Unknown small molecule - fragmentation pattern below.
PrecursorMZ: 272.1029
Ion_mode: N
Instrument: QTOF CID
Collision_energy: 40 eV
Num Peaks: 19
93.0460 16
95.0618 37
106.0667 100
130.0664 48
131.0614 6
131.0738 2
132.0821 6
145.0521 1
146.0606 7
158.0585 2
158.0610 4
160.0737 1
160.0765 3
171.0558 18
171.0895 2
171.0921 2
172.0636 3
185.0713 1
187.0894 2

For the [M-H]- case the neutral comes to 272.1029 + 1.0073 = 273.1102 Da.
Accurate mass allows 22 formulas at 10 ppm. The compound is C14H15N3O3 (-4.3 ppm, 9 rings plus double bonds).
Working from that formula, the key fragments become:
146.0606 C9H8NO-, loss of C5H6N2O2
106.0667 C7H8N-, loss of C7H6N2O3
95.0618 C5H7N2-, loss of C9H7NO3
93.0460 C5H5N2-, loss of C9H9NO3
Fragment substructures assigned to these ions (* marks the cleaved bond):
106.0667 *Nc1ccc(C)c(*)c1
95.0618 *c1cn(C)nc1C
93.0460 *c1cn(C)nc1C
The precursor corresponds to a C14H15N3O3 species with structure Cc1ccc(NC(=O)c2cn(C)nc2C)cc1C(=O)O.
